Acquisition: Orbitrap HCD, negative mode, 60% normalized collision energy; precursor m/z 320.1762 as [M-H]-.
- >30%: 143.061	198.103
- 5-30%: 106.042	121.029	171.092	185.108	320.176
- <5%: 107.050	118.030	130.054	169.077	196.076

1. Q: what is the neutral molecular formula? C20H23N3O
2. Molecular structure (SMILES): c1ccc2nc(C3CCCN(Cc4ccc(OC)cc4)C3)[nH]c2c1
